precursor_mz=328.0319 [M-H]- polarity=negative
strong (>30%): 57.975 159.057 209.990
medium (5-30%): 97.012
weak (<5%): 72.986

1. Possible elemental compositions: C13H15NO5S2 (0.0 ppm), C7H14F3NO8S (-0.1 ppm), C16H12ClN3OS (+0.7 ppm), C14H14ClFNO3P (+2.4 ppm), C13H10ClF6N (-4.3 ppm); 44 CHNOPSFCl formulas within 5 ppm
2. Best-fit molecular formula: C16H12ClN3OS
3. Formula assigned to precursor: C16H11ClN3OS-
4. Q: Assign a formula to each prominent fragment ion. 209.990 C8H5ClN3S-
5. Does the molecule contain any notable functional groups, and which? amide, benzene ring, aryl chloride
6. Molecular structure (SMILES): O=C(Cc1ccccc1)Nc1nnc(-c2ccccc2Cl)s1
7. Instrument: Orbitrap ID-X
8. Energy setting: NCE 45%
